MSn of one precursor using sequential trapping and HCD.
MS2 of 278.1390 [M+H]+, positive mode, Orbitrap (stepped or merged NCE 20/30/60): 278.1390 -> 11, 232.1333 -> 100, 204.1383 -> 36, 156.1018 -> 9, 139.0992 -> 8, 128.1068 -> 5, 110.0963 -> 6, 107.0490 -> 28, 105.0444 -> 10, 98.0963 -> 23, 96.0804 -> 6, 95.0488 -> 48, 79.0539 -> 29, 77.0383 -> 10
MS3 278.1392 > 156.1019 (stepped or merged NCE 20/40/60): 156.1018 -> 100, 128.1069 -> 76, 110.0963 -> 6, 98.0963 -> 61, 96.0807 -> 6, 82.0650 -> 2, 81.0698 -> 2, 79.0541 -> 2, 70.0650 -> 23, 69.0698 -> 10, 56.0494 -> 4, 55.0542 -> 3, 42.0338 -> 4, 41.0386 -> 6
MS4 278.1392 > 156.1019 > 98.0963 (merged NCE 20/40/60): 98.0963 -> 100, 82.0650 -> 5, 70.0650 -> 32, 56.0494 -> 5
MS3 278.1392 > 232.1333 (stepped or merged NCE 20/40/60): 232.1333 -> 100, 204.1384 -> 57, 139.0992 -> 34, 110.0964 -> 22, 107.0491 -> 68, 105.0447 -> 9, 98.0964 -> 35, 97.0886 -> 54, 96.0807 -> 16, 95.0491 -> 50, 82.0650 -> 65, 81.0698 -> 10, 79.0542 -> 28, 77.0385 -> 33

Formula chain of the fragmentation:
C15H20NO4+ -(C7H6O2)-> C8H14NO2+ -(C2H2O2)-> C6H12N+
C15H20NO4+ -(CH2O2)-> C14H18NO2+
- Which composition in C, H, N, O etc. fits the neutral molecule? C15H19NO4
- 2D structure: CC1CCCN(C(=O)COc2ccccc2)C1C(=O)O
- Structure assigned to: 3-methyl-1-(2-phenoxyacetyl)piperidine-2-carboxylic acid
